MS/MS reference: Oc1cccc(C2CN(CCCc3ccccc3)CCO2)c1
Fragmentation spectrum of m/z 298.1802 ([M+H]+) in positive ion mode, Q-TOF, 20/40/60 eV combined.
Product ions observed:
| m/z | rel. int. | ion |
|---|---|---|
| 298.1811 | 100 | C19H24NO2+ |
| 194.1181 | 15 | C11H16NO2+ |
| 148.0763 | 6 | C9H10NO+ |
| 121.0653 | 16 | C8H9O+ |
| 103.0548 | 4 | C8H7+ |
| 91.0549 | 59 | C7H7+ |
| 77.0394 | 4 | C6H5+ |
CCS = 171.8
